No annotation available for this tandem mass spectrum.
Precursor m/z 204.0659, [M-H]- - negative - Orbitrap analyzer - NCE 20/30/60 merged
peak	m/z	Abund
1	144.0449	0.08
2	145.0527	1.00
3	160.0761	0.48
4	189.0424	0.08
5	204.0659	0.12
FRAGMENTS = 189.0424 C10H7NO3-, 160.0761 C10H10NO-, 145.0527 C9H7NO-, 144.0449 C9H6NO-
FORMULA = C11H11NO3
GROUPS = carboxylic acid; methoxy; benzene ring; indole
SMILES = COc1ccc2[nH]c(C)c(C(=O)O)c2c1
NAME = 5-Methoxy-2-methyl-1H-indole-3-carboxylic acid
